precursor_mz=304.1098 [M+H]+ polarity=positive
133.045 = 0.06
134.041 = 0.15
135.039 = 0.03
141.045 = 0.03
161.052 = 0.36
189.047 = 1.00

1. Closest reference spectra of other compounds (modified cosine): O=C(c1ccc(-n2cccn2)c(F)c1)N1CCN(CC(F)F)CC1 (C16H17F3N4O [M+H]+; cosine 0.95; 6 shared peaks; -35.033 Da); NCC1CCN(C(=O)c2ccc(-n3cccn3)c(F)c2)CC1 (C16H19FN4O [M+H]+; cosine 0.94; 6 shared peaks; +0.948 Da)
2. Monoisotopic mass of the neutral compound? 303.1019
3. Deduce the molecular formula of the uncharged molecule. C15H14FN3O3
4. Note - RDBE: 10
5. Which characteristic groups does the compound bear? carboxylic acid, amide, benzene ring, pyrrolidine, pyrazole, aryl fluoride
6. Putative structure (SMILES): O=C(O)C1CCCN1C(=O)c1ccc(-n2cccn2)c(F)c1
7. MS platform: Bruker timsTOF Pro 2
8. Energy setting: 40 eV
9. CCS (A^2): 168.3
